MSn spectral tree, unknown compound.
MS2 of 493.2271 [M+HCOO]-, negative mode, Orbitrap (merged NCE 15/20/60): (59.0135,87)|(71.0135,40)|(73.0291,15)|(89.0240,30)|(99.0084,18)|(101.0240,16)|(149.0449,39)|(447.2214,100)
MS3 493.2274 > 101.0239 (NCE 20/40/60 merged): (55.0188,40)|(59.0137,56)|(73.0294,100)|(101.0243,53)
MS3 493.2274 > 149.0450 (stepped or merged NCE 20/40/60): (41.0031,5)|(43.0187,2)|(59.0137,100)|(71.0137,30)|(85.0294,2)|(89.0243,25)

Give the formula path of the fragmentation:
C22H37O12- -(C18H32O9)-> C4H5O3-
C22H37O12- -(C17H28O7)-> C5H9O5-
Which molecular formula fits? C21H36O10
Pathway/superclass/class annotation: Terpenoids; Monoterpenoids
Canonical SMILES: CC(C)=CCCC(C)=CCOC1OC(COC2OCC(O)(CO)C2O)C(O)C(O)C1O
